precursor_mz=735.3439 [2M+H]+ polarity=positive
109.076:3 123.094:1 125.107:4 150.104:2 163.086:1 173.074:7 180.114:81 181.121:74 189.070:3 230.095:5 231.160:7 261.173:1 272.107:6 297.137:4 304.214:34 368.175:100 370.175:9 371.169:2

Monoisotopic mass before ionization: 367.1678. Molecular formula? C16H25N5O3S. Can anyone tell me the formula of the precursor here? C32H51N10O6S2+. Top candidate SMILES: CCn1cc(C2CN(S(=O)(=O)c3cn(CC(C)C)cn3)CCO2)cn1. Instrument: Bruker timsTOF Pro 2. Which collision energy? 40 eV. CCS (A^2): 261.2.
